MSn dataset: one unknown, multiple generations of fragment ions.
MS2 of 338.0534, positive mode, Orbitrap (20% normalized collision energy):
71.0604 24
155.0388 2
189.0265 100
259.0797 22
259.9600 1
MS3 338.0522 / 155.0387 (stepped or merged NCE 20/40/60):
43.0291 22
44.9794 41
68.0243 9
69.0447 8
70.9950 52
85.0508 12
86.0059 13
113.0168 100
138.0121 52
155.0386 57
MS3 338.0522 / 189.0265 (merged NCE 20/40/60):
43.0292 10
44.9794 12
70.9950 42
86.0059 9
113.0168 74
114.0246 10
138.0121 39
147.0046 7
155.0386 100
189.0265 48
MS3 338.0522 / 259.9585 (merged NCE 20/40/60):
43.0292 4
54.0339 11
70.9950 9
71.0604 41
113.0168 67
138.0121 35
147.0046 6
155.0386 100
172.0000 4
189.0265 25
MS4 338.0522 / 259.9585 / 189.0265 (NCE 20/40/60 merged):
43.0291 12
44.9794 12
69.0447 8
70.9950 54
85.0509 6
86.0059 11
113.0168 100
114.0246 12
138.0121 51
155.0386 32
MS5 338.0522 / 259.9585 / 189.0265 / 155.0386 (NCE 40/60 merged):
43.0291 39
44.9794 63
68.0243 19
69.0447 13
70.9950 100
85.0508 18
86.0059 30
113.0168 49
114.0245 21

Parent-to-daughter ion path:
C8H16N7O2S3+, minus C3H9N3O2S2 gives C5H7N4S+
C8H16N7O2S3+, minus C3H7N3O2S gives C5H9N4S2+
{"adduct": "[M+H]+", "formula": "C8H15N7O2S3", "class": "Thiazoles", "smiles": "NC(N)=Nc1nc(CSCCC(N)=NS(N)(=O)=O)cs1", "name": "famotidine"}
